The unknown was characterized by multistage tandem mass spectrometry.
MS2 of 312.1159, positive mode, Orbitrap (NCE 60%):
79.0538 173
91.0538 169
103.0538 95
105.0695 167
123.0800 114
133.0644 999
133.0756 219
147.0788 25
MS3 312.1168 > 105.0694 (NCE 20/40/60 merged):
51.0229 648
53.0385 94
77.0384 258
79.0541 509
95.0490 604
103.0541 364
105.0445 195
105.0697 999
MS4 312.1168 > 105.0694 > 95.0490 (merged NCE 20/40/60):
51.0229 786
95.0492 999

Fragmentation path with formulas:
C17H18N3OS+ -(C9H9N3OS)-> C8H9+
- which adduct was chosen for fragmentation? [M+H]+
- So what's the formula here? C17H17N3OS
- Proposed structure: CCc1ccc(C(=O)Nc2cc(-c3ccn[nH]3)sc2C)cc1
- Compound: 4-ETHYL-N-[2-METHYL-5-(1H-PYRAZOL-5-YL)THIOPHEN-3-YL]BENZAMIDE
